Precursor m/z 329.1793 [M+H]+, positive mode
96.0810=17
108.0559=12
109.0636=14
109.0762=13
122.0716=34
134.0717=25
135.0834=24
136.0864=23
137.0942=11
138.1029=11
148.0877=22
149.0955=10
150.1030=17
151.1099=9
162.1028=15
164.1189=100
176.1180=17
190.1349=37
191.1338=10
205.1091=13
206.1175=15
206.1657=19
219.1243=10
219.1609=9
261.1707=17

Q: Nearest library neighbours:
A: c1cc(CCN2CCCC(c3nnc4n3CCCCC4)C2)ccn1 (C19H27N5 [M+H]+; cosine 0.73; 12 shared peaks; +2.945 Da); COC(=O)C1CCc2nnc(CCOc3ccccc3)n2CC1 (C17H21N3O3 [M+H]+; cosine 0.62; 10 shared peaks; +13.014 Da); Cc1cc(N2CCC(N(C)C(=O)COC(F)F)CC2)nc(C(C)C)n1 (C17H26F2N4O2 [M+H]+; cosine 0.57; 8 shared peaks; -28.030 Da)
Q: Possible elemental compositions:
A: C12H23F3N4O3 (-0.6 ppm), C8H22F2N10S (+0.8 ppm), C15H22F2N4O2 (+2.9 ppm), C11H29N4O3PS (+6.8 ppm); 36 CHNOPSFCl formulas within 10 ppm
Q: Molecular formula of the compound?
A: C15H22F2N4O2
Q: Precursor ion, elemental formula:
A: C15H23F2N4O2+
Q: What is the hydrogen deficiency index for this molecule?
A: 6
Q: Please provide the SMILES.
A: O=C(COC(F)F)N1CCCC(c2nnc3n2CCCCC3)C1
Q: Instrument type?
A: Bruker timsTOF Pro 2
Q: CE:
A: 60 eV
Q: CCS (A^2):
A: 171.2
